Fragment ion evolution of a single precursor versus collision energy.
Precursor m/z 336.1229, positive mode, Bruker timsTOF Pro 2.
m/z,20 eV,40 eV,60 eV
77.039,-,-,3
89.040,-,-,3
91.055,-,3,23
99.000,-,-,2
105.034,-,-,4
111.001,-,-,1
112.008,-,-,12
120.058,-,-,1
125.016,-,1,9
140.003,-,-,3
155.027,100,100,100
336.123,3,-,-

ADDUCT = [M+H]+
FRAGMENTS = 155.027 C8H8ClO+; 112.008 C6H5Cl+; 91.055 C7H7+
FORMULA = C15H18ClN5O2
SMILES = COc1ccc(CN2CCC(n3cc(C(N)=O)nn3)C2)c(Cl)c1
